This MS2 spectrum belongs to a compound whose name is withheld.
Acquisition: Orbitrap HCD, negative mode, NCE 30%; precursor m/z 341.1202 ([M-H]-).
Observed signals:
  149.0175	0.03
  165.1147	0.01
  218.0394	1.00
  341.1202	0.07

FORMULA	C16H18N6OS
SMILES	CC(C)c1nnc2n1CCN(C(=O)c1cc(-c3cccs3)[nH]n1)C2
NAME	5-[3-(PROPAN-2-YL)-5H,6H,7H,8H-[1,2,4]TRIAZOLO[4,3-A]PYRAZINE-7-CARBONYL]-3-(THIOPHEN-2-YL)-1H-PYRAZOLE
